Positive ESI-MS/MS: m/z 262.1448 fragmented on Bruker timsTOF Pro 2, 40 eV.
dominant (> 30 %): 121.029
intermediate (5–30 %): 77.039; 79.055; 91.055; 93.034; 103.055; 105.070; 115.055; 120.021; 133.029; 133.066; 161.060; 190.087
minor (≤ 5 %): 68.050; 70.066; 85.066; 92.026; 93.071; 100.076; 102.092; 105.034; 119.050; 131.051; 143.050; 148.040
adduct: [M+H]+
neutral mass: 261.1365
candidate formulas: C12H20FNO4 (-0.4 ppm), C15H19NO3 (+3.9 ppm), C13H16FN5 (-5.6 ppm); 11 CHNOPSFCl formulas within 10 ppm
formula: C15H19NO3
precursor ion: C15H20NO3+
fragments: 161.060 C10H9O2+, 121.029 C7H5O2+, 105.070 C8H9+
diagnostic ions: 77.039 = phenyl
smiles: C=CCOc1ccccc1C(=O)N1CC(COC)C1
